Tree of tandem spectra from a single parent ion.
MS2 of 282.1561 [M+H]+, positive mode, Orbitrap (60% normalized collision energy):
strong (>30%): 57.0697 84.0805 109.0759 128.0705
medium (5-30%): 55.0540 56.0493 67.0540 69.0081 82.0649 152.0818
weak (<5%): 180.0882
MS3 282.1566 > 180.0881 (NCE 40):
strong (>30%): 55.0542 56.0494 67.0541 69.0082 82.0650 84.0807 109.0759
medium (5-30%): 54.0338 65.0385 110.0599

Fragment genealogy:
C12H20N5O3+ -(C5H10O2)-> C7H10N5O+
Question: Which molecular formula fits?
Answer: C12H19N5O3
Question: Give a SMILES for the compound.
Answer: CC(C)(C)n1nnc(C(=O)N2CCCCC2C(=O)O)n1
